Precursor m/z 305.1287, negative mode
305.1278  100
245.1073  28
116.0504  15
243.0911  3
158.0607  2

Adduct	[M-H]-
Candidate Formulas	C9H16F2N8O2 (-1.5 ppm), C12H15FN8O (+2.3 ppm), C19H18N2O2 (-2.8 ppm), C12H23F4O2P (-3.9 ppm), C13H23ClN2O4 (+4.4 ppm); 16 CHNOPSFCl formulas within 5 ppm
Formula	C19H18N2O2
Precursor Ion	C19H17N2O2-
Fragments	245.1073 C17H13N2-, 243.0911 C17H11N2-, 116.0504 C8H6N-
Class	Organoheterocyclic compounds > Indoles and derivatives > Indoles
Name	Fusarindole B
Smiles	OCC(O)C(c1c[nH]c2ccccc12)c1c[nH]c2ccccc12
Instrument	Orbitrap ID-X
Collision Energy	NCE 20
